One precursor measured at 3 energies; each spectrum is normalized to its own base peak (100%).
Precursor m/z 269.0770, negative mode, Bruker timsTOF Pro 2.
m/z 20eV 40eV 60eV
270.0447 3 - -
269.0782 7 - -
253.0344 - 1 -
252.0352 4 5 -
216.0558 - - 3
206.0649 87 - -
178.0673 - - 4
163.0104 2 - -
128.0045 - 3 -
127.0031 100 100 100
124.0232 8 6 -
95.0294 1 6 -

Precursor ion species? [M-H]-
Product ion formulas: 206.0649 C11H12NOS-, 127.0031 C6H4FS-
Molecular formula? C12H15FN2O2S
Give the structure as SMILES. CC(C)C(Sc1ccccc1F)C(=O)NC(N)=O
